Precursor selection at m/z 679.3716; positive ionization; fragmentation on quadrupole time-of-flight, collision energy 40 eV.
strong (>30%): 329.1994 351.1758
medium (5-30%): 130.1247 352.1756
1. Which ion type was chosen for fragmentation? [2M+Na]+
2. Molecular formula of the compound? C18H24N4O2
3. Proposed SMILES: CCC1(CO)CCCN1C(=O)Nc1cn(C)nc1-c1ccccc1
